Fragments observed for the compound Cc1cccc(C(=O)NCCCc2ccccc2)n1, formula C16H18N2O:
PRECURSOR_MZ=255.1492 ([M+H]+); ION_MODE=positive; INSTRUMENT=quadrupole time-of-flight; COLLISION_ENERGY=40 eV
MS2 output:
mz <- c(92.050, 91.055, 65.039, 119.061)
intensity <- c(100, 65, 6, 3)
ann <- c("C6H6N+", "C7H7+", NA, "C7H7N2+")
Ion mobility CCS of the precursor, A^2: 157.7
